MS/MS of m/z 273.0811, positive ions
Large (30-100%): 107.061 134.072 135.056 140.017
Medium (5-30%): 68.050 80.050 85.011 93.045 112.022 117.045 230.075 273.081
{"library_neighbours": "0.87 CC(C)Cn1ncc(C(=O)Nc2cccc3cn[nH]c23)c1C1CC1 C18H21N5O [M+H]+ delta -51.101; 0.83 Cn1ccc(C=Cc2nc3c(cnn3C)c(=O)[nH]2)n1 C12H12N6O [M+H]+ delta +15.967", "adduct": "[M+H]+", "formula": "C13H12N4OS", "rdbe": "10", "groups": "thiophene; pyrazole; pyrimidine", "smiles": "Cc1csc2[nH]c(C=Cc3ccn(C)n3)nc(=O)c12", "instrument": "Bruker timsTOF Pro 2", "collision_energy": "40 eV", "ccs": "163.6"}
